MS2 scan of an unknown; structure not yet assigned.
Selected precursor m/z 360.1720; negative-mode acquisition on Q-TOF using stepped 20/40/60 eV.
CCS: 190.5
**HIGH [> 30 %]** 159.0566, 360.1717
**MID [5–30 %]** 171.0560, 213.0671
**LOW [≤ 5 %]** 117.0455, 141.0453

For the [M-H]- case the neutral comes to 360.1720 + 1.0073 = 361.1793 Da.
Elemental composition C22H23N3O2 (+0.7 ppm, RDBE 13), picked from 56 formulas within 10 ppm.
Product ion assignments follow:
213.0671 C12H9N2O2-, loss of C10H13N
171.0560 C10H7N2O-, loss of C12H15NO
159.0566 C9H7N2O-, loss of C13H15NO
Give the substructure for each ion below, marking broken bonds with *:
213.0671 *C(=O)CCCc1nc2ccccc2c(=O)[nH]1
171.0560 *CCc1nc2ccccc2c(=O)[nH]1
159.0566 *Cc1nc2ccccc2c(=O)[nH]1
With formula C22H23N3O2, the structure that explains the spectrum is Cc1cccc2c1CCN(C(=O)CCCc1nc3ccccc3c(=O)[nH]1)C2.
